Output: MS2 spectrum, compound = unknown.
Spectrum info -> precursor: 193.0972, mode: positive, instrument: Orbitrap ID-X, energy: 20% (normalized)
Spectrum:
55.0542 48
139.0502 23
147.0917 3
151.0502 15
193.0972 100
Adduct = [M+H]+
Formula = C10H12N2O2
Smiles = O=C(O)c1ccnc(NC2CCC2)c1
